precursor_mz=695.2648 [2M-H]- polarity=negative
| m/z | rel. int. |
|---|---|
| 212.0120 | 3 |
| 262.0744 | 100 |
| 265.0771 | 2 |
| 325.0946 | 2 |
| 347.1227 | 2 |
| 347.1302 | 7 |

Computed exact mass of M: 348.1353. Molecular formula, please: C17H21ClN4O2. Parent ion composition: C34H41Cl2N8O4-. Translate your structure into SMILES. CC(C)NC(=O)N1CCN(C(=O)c2cc3cc(Cl)ccc3[nH]2)CC1. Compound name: 4-(5-chloro-1H-indole-2-carbonyl)-N-(propan-2-yl)piperazine-1-carboxamide. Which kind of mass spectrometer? Bruker timsTOF Pro 2. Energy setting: 60 eV.
